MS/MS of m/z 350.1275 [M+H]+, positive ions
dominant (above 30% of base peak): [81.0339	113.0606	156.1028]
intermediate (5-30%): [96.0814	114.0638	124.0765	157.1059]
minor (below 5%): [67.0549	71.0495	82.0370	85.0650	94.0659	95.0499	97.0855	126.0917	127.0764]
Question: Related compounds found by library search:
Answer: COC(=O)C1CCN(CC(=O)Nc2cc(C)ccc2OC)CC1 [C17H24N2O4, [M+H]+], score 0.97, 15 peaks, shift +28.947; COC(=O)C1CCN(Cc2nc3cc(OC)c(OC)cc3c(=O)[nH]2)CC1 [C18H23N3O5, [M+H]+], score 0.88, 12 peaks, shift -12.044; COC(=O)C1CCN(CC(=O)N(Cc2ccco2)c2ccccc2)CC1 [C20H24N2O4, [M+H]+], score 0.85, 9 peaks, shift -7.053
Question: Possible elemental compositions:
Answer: C18H15F4N3 (0.0 ppm), C13H13F2N9O (-2.5 ppm), C17H20ClN3O3 (+2.6 ppm), C13H26Cl2FNO4 (-5.9 ppm); 81 CHNOPSFCl formulas within 10 ppm
Question: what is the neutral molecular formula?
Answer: C17H20ClN3O3
Question: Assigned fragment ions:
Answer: 156.1028 C8H14NO2+, 124.0765 C7H10NO+, 113.0606 C6H9O2+, 96.0814 C6H10N+, 81.0339 C5H5O+
Question: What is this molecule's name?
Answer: methyl 1-{2-[3-(3-chlorophenyl)-1,2,4-oxadiazol-5-yl]ethyl}piperidine-4-carboxylate
Question: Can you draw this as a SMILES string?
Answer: C1CC(C(=O)OC)CCN1CCc1nc(-c2cccc(Cl)c2)no1
Question: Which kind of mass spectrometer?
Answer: Bruker timsTOF Pro 2
Question: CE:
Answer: 60 eV
Question: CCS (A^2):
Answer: 181.2
